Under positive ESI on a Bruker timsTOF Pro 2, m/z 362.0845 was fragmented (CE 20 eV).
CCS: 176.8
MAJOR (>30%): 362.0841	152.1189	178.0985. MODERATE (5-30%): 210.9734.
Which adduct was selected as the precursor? [M+H]+. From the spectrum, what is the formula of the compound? C16H16ClN5OS. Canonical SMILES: C1(c2ccn[nH]2)CCCN(C(=O)c2c[nH]nc2-c2ccc(Cl)s2)C1. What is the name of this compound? 1-[3-(5-chlorothiophen-2-yl)-1H-pyrazole-4-carbonyl]-3-(1H-pyrazol-5-yl)piperidine.
